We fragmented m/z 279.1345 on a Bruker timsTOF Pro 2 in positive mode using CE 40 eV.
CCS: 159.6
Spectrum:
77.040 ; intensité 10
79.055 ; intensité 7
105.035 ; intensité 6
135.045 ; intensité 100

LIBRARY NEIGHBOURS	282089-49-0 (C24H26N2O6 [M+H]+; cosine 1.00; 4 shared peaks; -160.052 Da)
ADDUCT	[M+H]+
FORMULA	C14H18N2O4
FRAGMENTS	135.045 C8H7O2+; 105.035 C7H5O+; 79.055 C6H7+; 77.040 C6H5+
SMILES	c12c(CN3CCOC(C)C3C(N)=O)cccc1OCO2
NAME	(2R,3S)-4-[(1,3-dioxaindan-4-yl)methyl]-2-methylmorpholine-3-carboxamide
